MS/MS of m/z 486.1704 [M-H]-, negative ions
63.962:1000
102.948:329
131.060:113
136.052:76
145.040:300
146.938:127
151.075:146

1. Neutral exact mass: 487.1777
2. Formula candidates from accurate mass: C24H29N3O6S (-0.1 ppm), C20H25F4N7OS (-0.1 ppm), C23H24F3N7S (+2.2 ppm), C21H26F4N5O2P (+3.4 ppm), C16H33F3NO10P (-3.6 ppm); 144 CHNOPSFCl formulas within 5 ppm
3. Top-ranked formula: C24H29N3O6S
4. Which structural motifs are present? amide; sulfone; methoxy; benzene ring; morpholine; imidazole
5. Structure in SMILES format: COc1cc(CS(=O)(=O)c2nc3ccccc3n2CC(=O)N2CC(C)OC(C)C2)cc(OC)c1
6. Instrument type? Orbitrap ID-X
7. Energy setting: 60% (normalized)
